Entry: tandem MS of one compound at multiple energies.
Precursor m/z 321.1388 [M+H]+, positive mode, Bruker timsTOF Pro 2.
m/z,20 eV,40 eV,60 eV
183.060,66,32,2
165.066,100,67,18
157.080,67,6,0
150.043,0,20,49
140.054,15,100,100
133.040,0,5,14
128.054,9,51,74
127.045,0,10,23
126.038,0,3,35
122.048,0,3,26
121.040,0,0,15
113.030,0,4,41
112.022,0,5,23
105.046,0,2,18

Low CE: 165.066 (C8H9N2O2+) most intense. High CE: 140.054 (C7H10NS+) most intense.
1. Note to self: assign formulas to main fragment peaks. 183.060 C8H11N2OS+; 165.066 C8H9N2O2+; 157.080 C7H13N2S+; 150.043 C7H6N2O2+; 140.054 C7H10NS+; 133.040 C7H5N2O+; 128.054 C6H10NS+; 127.045 C6H9NS+
2. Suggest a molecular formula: C15H20N4O2S
3. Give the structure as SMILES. COc1ccc(NC(=O)NCC(C)c2nc(C)cs2)c(C)n1
